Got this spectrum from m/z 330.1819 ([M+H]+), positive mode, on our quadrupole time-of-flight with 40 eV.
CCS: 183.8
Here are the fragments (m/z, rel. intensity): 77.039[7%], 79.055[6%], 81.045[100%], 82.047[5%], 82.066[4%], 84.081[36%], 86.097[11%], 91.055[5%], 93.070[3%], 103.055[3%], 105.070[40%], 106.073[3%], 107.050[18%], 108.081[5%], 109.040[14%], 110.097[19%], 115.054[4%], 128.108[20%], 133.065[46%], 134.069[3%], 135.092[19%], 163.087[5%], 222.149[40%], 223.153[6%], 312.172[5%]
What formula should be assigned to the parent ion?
C18H24N3O3+
Which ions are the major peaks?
222.149 C13H20NO2+; 133.065 C9H9O+; 105.070 C8H9+; 84.081 C5H10N+; 81.045 C4H5N2+
Which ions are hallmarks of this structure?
77.039 = phenyl
Top-ranked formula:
C18H23N3O3
Compute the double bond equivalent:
9
Putative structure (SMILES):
CC1(C)CN(C(=O)Cc2ccn[nH]2)CC(COc2ccccc2)O1
